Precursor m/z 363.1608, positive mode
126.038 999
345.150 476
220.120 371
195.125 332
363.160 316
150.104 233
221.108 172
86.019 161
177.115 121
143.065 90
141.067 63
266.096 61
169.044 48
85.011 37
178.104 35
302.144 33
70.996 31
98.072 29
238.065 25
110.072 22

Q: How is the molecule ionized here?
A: [M+H]+
Q: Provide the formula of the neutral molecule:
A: C16H22N6O2S
Q: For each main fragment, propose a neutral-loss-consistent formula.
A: 345.150 C16H21N6OS+, 220.120 C10H14N5O+, 195.125 C9H15N4O+, 150.104 C8H12N3+, 126.038 C6H8NS+
Q: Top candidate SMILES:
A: C1CC(NC(=O)NCc2nc(C)c(C)s2)C(=O)N(c2ccn(C)n2)C1
Q: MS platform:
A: Bruker timsTOF Pro 2
Q: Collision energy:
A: stepped 20/40/60 eV
Q: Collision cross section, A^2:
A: 176.2
